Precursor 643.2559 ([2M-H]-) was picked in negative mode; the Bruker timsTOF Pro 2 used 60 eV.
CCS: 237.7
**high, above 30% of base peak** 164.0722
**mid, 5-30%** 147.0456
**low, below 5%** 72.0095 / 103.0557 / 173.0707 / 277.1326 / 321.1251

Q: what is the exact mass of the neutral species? 322.1317. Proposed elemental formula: C19H18N2O3. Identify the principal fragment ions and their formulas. 173.0707 C10H9N2O-; 164.0722 C9H10NO2-; 147.0456 C9H7O2-; 103.0557 C8H7-; 72.0095 C2H2NO2-. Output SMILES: C(=O)(Cc1c[nH]c2ccccc12)NC(Cc1ccccc1)C(=O)O. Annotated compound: indole-3-acetyl-phenylalanine.
